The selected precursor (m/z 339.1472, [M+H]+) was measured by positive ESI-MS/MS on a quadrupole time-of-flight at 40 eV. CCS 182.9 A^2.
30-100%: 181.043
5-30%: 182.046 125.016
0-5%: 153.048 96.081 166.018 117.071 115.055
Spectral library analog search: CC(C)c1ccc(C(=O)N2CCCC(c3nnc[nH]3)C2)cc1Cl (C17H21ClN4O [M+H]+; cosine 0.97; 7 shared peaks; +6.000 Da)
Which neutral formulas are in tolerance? C17H23ClN2O3 (+0.6 ppm), C15H28ClO4P (-4.3 ppm), C16H28Cl2O3 (-4.8 ppm); 53 CHNOPSFCl formulas within 10 ppm
Q: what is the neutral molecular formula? C17H23ClN2O3
Major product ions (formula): 181.043 C10H10ClO+; 153.048 C9H10Cl+; 125.016 C7H6Cl+
Neutral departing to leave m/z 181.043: C7H14N2O2
Key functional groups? amide, alcohol, benzene ring, piperidine, aryl chloride
Top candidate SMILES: CC(C)c1ccc(C(=O)N2CCCC(O)(CC(N)=O)C2)cc1Cl
